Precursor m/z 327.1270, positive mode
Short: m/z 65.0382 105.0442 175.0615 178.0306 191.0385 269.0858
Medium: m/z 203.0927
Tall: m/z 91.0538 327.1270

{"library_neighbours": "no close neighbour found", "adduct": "[M+H]+", "neutral_mass": "326.1201", "formula": "C17H18N4OS", "fragments": "203.0927 C10H11N4O+, 91.0538 C7H7+", "smiles": "OCCCn1c(SCc2ccccc2)nnc1-c1cccnc1", "instrument": "Orbitrap ID-X", "collision_energy": "NCE 20/45/60 merged"}
